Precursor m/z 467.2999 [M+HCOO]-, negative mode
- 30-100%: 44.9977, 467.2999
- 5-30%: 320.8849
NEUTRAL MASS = 422.3032
FORMULA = C25H42O5
SMILES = COC(=O)CCC(C)C1CCC2C3C(O)CC4CC(O)CCC4(C)C3CC(O)C12C
NAME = Methyl cholate
INSTRUMENT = Orbitrap ID-X
COLLISION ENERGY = NCE 15%
